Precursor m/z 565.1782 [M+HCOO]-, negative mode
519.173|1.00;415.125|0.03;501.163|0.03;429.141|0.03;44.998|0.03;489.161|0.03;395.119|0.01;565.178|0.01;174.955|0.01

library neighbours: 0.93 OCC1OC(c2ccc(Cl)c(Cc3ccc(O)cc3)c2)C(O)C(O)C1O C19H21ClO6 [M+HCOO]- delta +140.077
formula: C26H27F3N2O6
smiles: CC(C)(CO)c1cc2cc(NC(=O)C3(c4ccc5c(c4)OC(F)(F)O5)CC3)c(F)cc2n1CC(O)CO
name: Tezacaftor
instrument: Orbitrap ID-X
collision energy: NCE 15
